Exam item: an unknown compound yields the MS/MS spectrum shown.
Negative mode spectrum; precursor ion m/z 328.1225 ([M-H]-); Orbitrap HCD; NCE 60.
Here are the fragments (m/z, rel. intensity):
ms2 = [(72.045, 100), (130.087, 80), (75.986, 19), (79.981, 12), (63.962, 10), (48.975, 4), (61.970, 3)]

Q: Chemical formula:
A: C15H23NO5S
Q: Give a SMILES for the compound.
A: COc1ccc(CCS(=O)(=O)NCC2(O)CCOCC2)cc1
